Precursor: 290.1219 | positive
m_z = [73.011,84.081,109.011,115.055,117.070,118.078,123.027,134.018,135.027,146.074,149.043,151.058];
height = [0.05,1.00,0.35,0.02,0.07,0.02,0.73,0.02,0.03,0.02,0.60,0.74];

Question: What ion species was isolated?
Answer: [M+H-NH3]+
Question: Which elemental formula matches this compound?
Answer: C16H22N2O2S
Question: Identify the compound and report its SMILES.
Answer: CC(CSc1ccccc1)C(=O)N1CCCCC1C(N)=O
Question: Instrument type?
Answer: Bruker timsTOF Pro 2
Question: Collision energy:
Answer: 40 eV
